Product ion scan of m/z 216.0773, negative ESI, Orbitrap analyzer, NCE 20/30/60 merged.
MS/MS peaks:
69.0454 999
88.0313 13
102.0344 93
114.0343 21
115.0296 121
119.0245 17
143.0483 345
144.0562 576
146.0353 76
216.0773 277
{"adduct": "[M-H]-", "formula": "C11H11N3O2", "smiles": "n1ncn(CC)c1-c1ccc(C(=O)O)cc1", "name": "4-(4-ethyl-4H-1,2,4-triazol-3-yl)benzoic acid"}
